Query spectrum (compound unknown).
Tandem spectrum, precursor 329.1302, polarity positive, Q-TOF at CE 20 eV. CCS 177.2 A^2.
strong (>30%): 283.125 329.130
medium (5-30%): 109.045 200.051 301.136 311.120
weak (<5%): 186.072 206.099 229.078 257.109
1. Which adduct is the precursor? [M+H]+
2. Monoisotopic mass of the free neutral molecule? 328.1223
3. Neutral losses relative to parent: H2O (water) to 311.120; CO (carbon monoxide) to 301.136; CH2O2 (formic acid (or H2O + CO)) to 283.125
4. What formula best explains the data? C18H17FN2O3
5. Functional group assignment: carboxylic acid, amide, benzene ring, pyridine, aryl fluoride
6. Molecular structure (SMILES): O=C(O)c1ccnc(C(=O)N(Cc2ccc(F)cc2)CC2CC2)c1
